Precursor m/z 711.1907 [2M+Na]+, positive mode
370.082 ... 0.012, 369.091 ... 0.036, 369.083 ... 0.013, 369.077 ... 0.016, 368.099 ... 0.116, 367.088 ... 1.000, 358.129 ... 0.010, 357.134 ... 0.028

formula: C18H17FN2O2S
instrument: Bruker timsTOF Pro 2
collision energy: 40 eV
ccs: 255.3
